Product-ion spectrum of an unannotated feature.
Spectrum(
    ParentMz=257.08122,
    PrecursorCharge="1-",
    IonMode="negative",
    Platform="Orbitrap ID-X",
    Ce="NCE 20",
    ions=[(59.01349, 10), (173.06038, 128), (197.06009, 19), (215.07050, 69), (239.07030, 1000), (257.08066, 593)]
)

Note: [M-H]- assumed; M = 257.08122 + 1.0073 = 258.0885 Da.
Within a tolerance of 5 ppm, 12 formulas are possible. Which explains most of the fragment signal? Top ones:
C10H15ClN4O2 +0.6 ppm, 100%
C9H15N4O3P +1.2 ppm, 100%
C15H14O4 -2.8 ppm, 100%
Tie-break: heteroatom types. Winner C15H14O4 (-2.8 ppm, RDBE 9); runner-up C10H15ClN4O2 needs more element kinds.
What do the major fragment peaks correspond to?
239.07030 C15H11O3-, loss of water (H2O)
215.07050 C13H11O3-, loss of C2H2O
173.06038 C11H9O2-, loss of C4H4O2
Fragment-to-structure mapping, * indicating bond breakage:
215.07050 *c1c(O)cc2cccc3c2c1CC(C)(O)O3
So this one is Beijinchrome D, C15H14O4, with SMILES C1(C)(O)Cc2c(C(C)=O)c(O)cc3cccc(c23)O1.
